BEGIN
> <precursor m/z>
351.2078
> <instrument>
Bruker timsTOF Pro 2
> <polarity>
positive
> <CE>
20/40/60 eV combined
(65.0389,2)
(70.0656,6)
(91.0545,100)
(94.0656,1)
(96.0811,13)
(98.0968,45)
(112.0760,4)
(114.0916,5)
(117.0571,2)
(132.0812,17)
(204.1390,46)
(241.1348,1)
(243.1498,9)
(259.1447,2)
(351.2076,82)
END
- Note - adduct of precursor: [M+H]+
- Which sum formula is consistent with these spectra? C22H26N2O2
- Structure, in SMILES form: O=C(CN1CCC(OCc2ccccc2)CC1)N1CCc2ccccc21
